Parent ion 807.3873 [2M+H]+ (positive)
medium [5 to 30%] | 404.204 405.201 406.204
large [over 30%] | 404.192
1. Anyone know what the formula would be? C21H26FN3O4
2. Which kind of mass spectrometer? Bruker timsTOF Pro 2
3. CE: 20 eV
4. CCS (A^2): 261.2
